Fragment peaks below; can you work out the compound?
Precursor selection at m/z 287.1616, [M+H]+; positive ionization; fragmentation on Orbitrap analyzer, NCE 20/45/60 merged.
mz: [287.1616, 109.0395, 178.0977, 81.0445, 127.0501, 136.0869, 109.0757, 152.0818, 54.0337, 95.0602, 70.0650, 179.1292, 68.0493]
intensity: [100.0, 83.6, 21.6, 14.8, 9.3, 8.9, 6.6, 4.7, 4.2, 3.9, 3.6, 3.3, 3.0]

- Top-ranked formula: C14H18N6O
- Structure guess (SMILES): C1CN(c2ccnc(C)n2)CCN1C(=O)c1cncn1C
